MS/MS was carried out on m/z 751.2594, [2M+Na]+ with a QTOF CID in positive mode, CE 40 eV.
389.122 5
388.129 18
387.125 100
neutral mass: 364.1354
formula: C19H22ClFN2O2
fragments: 387.125 C19H22ClFN2NaO2+
